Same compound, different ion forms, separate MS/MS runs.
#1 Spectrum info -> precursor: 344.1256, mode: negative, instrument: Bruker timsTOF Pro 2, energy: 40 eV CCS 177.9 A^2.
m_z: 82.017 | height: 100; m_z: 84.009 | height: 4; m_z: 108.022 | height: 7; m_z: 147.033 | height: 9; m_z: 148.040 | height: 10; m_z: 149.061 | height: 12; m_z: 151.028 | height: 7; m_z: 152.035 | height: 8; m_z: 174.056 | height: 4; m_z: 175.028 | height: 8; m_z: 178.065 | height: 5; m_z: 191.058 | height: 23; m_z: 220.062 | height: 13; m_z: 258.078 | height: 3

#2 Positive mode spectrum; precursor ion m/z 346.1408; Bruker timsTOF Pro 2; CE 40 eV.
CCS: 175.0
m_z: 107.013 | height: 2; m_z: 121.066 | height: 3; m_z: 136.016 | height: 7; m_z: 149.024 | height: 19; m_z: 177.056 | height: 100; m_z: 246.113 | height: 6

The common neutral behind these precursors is 345.1329 from 344.1256 as [M-H]-, 345.1335 from 346.1408 as [M+H]+.
Empirical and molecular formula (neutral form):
C17H19N3O5
Assign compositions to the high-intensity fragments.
from the [M+H]+ precursor, 246.113 C14H16NO3+, 177.056 C10H9O3+, 149.024 C8H5O3+, 121.066 C8H9O+
What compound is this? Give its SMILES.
O=C(NC1COCC1Oc1cn[nH]c1)c1cccc2c1OCCCO2
Name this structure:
N-[(3S,4S)-4-(1H-pyrazol-4-yloxy)oxolan-3-yl]-3,4-dihydro-2H-1,5-benzodioxepine-6-carboxamide
